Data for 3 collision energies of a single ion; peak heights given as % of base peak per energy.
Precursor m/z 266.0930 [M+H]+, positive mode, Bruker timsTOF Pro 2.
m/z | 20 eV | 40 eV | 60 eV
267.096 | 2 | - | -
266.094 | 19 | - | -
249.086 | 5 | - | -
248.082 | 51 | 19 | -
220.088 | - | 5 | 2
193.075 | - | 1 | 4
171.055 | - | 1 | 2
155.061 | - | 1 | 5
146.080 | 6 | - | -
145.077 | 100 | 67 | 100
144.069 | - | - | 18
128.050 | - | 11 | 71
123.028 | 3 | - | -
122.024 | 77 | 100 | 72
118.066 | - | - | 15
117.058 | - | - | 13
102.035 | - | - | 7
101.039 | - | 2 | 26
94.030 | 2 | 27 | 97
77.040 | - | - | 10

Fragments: 248.082 C15H10N3O+, 145.077 C9H9N2+, 144.069 C9H8N2+, 128.050 C9H6N+, 122.024 C6H4NO2+, 94.030 C5H4NO+, 77.040 C6H5+
Formula: C15H11N3O2
Smiles: O=C(Nc1cccc2cccnc12)c1ccc(=O)[nH]c1
Name: 6-oxo-N-(quinolin-8-yl)-1,6-dihydropyridine-3-carboxamide
